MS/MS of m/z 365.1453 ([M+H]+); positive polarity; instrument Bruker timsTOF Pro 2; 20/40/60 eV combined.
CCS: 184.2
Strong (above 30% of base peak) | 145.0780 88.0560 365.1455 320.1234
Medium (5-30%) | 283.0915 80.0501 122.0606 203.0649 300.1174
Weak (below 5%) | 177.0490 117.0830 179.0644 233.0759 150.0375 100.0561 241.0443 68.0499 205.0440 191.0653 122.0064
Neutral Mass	364.1369
Precursor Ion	C17H22FN4O2S+
Fragments	320.1234 C16H19FN3OS+, 145.0780 C6H10FN2O+, 122.0606 C7H8NO+, 117.0830 C5H10FN2+, 88.0560 C4H7FN+
Neutral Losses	CH3NO (formamide (or NH3 + CO)) to 320.1234
Formula	C17H21FN4O2S
Rdbe	9
Groups	amide, tertiary amine, nitrile, pyrrolidine, thiophene
Smiles	N#Cc1c(NC(=O)CCN2CC(F)CC2C(N)=O)sc2c1CCCC2
